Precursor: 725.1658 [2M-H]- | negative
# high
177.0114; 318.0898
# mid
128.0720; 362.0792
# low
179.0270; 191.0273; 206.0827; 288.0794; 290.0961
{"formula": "C18H18ClNO5", "smiles": "O=C(O)CN(C(=O)c1ccc(-c2ccccc2Cl)o1)C1CCOCC1", "instrument": "Bruker timsTOF Pro 2", "collision_energy": "60 eV", "ccs": "253.4"}
